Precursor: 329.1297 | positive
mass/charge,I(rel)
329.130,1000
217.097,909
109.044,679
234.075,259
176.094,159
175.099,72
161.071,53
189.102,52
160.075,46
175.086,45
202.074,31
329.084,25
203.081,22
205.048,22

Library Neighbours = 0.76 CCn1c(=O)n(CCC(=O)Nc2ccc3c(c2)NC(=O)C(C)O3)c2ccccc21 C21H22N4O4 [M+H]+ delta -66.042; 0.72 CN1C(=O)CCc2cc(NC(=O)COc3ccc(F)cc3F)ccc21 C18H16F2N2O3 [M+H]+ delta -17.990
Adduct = [M+H]+
Candidate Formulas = C18H17FN2O3 (+0.3 ppm), C16H19F3N2S (+1.0 ppm), C11H17FN8OS (-1.8 ppm), C11H23ClFN4O2P (-2.1 ppm); 30 CHNOPSFCl formulas within 5 ppm
Formula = C18H17FN2O3
Fragments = 217.097 C12H13N2O2+; 189.102 C11H13N2O+; 176.094 C10H12N2O+; 175.099 C11H13NO+; 175.086 C10H11N2O+; 161.071 C9H9N2O+; 160.075 C10H10NO+; 109.044 C7H6F+
Diagnostic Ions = 109.044 = fluorobenzyl
Rdbe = 11
Smiles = CN1C(=O)CCc2cc(NC(=O)COc3ccc(F)cc3)ccc21
Instrument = Orbitrap ID-X
Collision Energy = merged NCE 20/45/60
